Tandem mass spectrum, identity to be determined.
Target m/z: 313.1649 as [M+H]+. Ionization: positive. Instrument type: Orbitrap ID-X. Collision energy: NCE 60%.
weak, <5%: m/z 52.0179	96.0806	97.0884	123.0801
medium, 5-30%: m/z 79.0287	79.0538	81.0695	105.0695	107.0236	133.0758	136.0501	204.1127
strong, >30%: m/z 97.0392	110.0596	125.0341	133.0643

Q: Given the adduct [M+H]+, what is the neutral mass? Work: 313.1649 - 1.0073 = 312.1576 Da.
Of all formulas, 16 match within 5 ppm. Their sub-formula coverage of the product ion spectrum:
C12H20F4N4O +1.0 ppm, 48%
C10H17FN10O +1.7 ppm, 84%
C17H20N4O2 -3.2 ppm, 100%
C8H22FN8O2P -3.6 ppm, 68%
Formula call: C17H20N4O2 | -3.2 ppm | RDBE 10
Peak-by-peak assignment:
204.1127 C11H14N3O+, loss of C6H7NO
136.0501 C6H6N3O+, loss of C11H15NO
133.0643 C9H9O+, loss of C8H12N4O
110.0596 C6H8NO+, loss of C11H13N3O
107.0236 C5H3N2O+, loss of C12H18N2O
81.0695 C6H9+, loss of C11H12N4O2
79.0538 C6H7+, loss of C11H14N4O2
79.0287 C4H3N2+, loss of C13H18N2O2
52.0179 C3H2N+, loss of C14H19N3O2
Our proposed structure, Cc1cnccc1OCC1CCN(C(=O)c2cnccn2)CC1, matches the formula C17H20N4O2.
